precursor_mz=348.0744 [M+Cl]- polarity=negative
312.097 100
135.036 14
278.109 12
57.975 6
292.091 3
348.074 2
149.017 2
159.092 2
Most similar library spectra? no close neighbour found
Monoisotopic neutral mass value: 313.1049
Formula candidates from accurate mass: C11H15F4N3O3 (+0.1 ppm), C17H16FN3S (+0.3 ppm), C10H20ClN3O6 (+3.0 ppm), C8H16F5N3O4 (-3.5 ppm); 22 CHNOPSFCl formulas within 5 ppm
Neutral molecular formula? C17H16FN3S
What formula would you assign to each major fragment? 312.097 C17H15FN3S-; 292.091 C17H14N3S-; 57.975 CNS-
Structure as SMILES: Fc1ccccc1NC(=S)NCCc1c[nH]c2ccccc12
Which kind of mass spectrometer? Orbitrap ID-X
Collision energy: 15% (normalized)
